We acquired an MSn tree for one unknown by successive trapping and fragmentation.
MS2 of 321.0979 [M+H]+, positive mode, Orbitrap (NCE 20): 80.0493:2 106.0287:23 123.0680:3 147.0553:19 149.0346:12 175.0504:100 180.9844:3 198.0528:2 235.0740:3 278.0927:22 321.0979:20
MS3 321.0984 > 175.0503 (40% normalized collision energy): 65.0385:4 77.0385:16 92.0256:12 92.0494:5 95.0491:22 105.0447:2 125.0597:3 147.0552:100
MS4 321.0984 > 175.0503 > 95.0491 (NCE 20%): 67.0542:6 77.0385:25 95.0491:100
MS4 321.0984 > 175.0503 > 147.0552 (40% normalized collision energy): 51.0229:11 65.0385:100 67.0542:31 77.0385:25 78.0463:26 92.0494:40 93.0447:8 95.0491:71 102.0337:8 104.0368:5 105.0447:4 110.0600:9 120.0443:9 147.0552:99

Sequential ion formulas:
C17H13N4O3+ -(C8H6N2O)-> C9H7N2O2+ -(C3N2O)-> C6H7O+
C17H13N4O3+ -(C8H6N2O)-> C9H7N2O2+ -(CO)-> C8H7N2O+
Q: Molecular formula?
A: C17H12N4O3
Q: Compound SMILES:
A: c1(-c2ccc(OC)cc2)noc(-c2cc(-c3cccnc3)on2)n1
